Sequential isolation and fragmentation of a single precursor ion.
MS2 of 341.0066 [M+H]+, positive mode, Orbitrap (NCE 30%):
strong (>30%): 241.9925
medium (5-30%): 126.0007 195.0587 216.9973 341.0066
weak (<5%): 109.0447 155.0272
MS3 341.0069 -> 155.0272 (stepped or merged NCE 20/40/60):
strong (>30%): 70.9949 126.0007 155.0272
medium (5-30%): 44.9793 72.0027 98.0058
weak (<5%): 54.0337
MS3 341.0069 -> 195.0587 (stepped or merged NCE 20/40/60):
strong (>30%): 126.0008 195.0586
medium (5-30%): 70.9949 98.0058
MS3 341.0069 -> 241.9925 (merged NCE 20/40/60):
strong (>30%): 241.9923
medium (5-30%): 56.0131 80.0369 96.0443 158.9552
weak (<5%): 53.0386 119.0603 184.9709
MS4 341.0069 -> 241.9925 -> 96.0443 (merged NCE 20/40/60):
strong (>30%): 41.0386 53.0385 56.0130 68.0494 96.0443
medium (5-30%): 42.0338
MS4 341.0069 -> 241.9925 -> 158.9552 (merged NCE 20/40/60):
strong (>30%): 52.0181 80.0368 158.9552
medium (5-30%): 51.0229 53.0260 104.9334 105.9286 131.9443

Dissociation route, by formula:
C12H14BrN4OS+ -(C6H7BrN2)-> C6H7N2OS+
C12H14BrN4OS+ -(C3H3BrN2)-> C9H11N2OS+
C12H14BrN4OS+ -(C4H5NS)-> C8H9BrN3O+ -(C3H3BrN2)-> C5H6NO+
C12H14BrN4OS+ -(C4H5NS)-> C8H9BrN3O+ -(C4H5NO)-> C4H4BrN2+
Formula: C12H13BrN4OS
Smiles: c1nc(C)c(C(=O)N2CC(Cn3cc(Br)cn3)C2)s1
